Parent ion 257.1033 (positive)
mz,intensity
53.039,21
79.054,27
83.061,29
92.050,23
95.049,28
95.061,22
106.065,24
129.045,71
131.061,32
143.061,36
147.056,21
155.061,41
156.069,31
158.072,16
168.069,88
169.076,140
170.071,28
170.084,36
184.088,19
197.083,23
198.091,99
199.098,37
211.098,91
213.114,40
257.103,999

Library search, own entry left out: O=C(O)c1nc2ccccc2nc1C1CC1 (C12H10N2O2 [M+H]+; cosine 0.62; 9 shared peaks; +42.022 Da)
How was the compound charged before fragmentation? [M+H]+
Which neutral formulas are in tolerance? C13H12N4O2 (0.0 ppm), C8H13ClN8 (+3.3 ppm), C8H15F3N4S (-3.6 ppm); 9 CHNOPSFCl formulas within 5 ppm
So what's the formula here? C13H12N4O2
Compound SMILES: Cn1ccc(-c2nc3ccccc3n2CC(=O)O)n1
Instrument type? Orbitrap ID-X, MSn scans merged into one pseudo-MS2
Energy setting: stepped or merged NCE 20/40/45/60
